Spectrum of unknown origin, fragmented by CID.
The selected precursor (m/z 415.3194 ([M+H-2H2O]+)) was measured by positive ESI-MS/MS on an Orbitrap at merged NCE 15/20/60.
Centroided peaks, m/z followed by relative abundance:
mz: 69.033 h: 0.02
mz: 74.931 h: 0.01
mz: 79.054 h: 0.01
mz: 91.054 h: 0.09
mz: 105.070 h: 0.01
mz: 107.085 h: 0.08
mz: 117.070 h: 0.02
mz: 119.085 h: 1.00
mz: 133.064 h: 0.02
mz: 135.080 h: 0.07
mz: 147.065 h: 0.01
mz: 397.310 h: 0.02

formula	C27H46O5
smiles	CCC1C(O)C2C(CC(O)C3(C)C(C(C)CC(C)C(=O)O)CCC23)C2(C)CCC(O)CC12
